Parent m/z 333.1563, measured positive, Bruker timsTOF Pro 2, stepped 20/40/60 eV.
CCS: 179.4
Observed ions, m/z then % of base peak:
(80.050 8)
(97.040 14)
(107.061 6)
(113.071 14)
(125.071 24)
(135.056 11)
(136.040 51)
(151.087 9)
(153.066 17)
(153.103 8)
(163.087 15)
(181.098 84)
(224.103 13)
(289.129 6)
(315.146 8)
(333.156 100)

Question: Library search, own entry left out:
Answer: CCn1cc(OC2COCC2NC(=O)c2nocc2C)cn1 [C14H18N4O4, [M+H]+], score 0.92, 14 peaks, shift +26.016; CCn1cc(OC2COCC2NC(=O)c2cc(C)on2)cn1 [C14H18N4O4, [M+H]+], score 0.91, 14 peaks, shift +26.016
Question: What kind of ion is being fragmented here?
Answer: [M+H]+
Question: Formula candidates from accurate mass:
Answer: C11H23F3N4O2S (-1.1 ppm), C16H20N4O4 (+1.7 ppm), C14H25N2O5P (-3.3 ppm), C10H21N8O3P (+4.8 ppm); 49 CHNOPSFCl formulas within 10 ppm
Question: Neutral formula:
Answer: C16H20N4O4
Question: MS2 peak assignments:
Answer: 224.103 C10H14N3O3+, 181.098 C9H13N2O2+, 163.087 C9H11N2O+, 153.066 C7H9N2O2+, 136.040 C7H6NO2+, 125.071 C6H9N2O+, 113.071 C5H9N2O+, 97.040 C4H5N2O+
Question: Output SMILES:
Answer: CCn1cc(OC2COCC2NC(=O)c2cc(C3CC3)on2)cn1
Question: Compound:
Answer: 5-cyclopropyl-N-[(3S,4S)-4-[(1-ethyl-1H-pyrazol-4-yl)oxy]oxolan-3-yl]-1,2-oxazole-3-carboxamide
